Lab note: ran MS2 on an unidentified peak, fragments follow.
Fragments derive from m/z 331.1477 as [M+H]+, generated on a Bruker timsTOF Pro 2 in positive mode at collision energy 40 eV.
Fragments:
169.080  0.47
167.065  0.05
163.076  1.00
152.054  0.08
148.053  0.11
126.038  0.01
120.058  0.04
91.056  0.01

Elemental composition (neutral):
C18H22N2O2S
Please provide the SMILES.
CC(C)c1ccc(C(=O)N2CCC(c3nccs3)CC2)c(O)c1
Proper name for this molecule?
5-(propan-2-yl)-2-[4-(1,3-thiazol-2-yl)piperidine-1-carbonyl]phenol
